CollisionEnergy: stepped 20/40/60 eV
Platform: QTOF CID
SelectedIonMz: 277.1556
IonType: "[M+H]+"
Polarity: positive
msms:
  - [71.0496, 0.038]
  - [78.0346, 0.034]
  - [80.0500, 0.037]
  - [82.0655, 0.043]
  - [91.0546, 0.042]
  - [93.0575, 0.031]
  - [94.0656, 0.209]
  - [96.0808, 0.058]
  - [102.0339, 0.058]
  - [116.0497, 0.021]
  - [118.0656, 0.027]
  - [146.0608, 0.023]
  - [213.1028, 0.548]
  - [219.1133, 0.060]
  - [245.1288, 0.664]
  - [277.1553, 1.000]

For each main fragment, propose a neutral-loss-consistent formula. 245.1288 C14H17N2O2+, 219.1133 C12H15N2O2+, 213.1028 C13H13N2O+, 102.0339 C7H4N+, 96.0808 C6H10N+, 94.0656 C6H8N+, 91.0546 C7H7+, 82.0655 C5H8N+. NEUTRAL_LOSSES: CH4O (methanol) to 245.1288. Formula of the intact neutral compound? C15H20N2O3. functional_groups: methoxy, tertiary amine, nitrile, benzene ring, pyrrolidine. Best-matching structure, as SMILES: COC1CN(CCOc2cccc(C#N)c2)CC1OC.
